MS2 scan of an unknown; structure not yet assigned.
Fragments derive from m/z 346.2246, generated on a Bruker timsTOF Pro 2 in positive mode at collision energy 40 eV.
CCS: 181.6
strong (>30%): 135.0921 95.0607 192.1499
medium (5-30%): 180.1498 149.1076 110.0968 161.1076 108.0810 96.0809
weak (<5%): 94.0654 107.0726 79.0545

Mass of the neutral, [M+H]+ basis: 346.2246 - 1.0073 = 345.2173 Da
Formula: C18H27N5O2, +2.5 ppm, RDBE 8 (one of 18 candidates at 10 ppm).
Main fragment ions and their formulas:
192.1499 C11H18N3+, loss of C7H10N2O2
180.1498 C10H18N3+, loss of C8H10N2O2
161.1076 C10H13N2+, loss of C8H15N3O2
149.1076 C9H13N2+, loss of C9H15N3O2
135.0921 C8H11N2+, loss of C10H17N3O2
110.0968 C7H12N+, loss of C11H16N4O2
108.0810 C7H10N+, loss of C11H18N4O2
96.0809 C6H10N+, loss of C12H18N4O2
95.0607 C5H7N2+, loss of C13H21N3O2
Rough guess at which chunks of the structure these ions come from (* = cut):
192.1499 *CC1CCCN(C)C1c1cnn(C)c1
180.1498 *C1CCCN(C)C1c1cnn(C)c1
110.0968 *CC1CCCN(C)C1*
108.0810 *CC1CCCN(C)C1*
These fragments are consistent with 3-[(furan-3-yl)methyl]-1-methyl-1-{[(2R,3S)-1-methyl-2-(1-methyl-1H-pyrazol-4-yl)piperidin-3-yl]methyl}urea, C18H27N5O2 (CN1CCCC(CN(C)C(=O)NCc2ccoc2)C1c1cnn(C)c1).
